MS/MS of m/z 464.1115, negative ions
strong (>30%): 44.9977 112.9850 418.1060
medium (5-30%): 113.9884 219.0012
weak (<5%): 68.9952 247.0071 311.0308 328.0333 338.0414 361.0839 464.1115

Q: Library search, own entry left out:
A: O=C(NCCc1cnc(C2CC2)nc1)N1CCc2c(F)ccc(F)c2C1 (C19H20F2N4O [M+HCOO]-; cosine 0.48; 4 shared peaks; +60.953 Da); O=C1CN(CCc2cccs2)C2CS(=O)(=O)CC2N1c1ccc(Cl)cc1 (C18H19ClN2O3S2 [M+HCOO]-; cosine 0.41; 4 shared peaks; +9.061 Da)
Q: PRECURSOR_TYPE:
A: [M+HCOO]-
Q: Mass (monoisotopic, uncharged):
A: 419.1149
Q: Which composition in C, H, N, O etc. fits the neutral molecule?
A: C22H18ClN5O2
Q: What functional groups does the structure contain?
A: amide; benzene ring; imidazole; aryl chloride
Q: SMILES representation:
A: CNC(=O)c1ccc(-c2cnc3cnc(C(=O)N(C)c4ccc(Cl)cc4)cn23)cc1
Q: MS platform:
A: Orbitrap ID-X
Q: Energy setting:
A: NCE 15
